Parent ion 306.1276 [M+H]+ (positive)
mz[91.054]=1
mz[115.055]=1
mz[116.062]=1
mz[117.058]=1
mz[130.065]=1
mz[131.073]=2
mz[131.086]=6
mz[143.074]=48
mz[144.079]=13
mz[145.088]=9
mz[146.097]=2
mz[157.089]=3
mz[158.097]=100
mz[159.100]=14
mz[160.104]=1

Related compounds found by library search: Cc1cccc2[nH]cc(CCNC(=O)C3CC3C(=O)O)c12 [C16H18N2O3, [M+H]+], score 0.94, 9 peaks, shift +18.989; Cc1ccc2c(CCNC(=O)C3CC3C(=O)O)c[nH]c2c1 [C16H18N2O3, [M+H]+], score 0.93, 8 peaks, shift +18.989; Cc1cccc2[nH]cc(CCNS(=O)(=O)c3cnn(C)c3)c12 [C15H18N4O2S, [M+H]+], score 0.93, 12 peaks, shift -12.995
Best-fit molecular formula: C15H19N3O2S
Main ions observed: 158.097 C11H12N+, 145.088 C10H11N+, 143.074 C10H9N+
Total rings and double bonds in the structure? 8
Chemical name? 3-cyano-N-[2-(7-methyl-1H-indol-3-yl)ethyl]propane-1-sulfonamide
Resolved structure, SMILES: N#CCCCS(=O)(=O)NCCc1c[nH]c2c(C)cccc12
Instrument: Bruker timsTOF Pro 2
Which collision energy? 40 eV
CCS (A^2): 162.6
